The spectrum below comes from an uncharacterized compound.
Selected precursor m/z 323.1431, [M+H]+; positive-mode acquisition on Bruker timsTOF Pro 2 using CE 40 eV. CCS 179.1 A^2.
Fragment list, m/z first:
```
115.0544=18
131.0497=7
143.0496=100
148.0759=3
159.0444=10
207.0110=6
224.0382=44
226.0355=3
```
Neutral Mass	322.1351
Formula	C16H22N2O3S
Smiles	C=C(C)CN(CC)C(=O)c1cc2c(c(S(N)(=O)=O)c1)CCC2
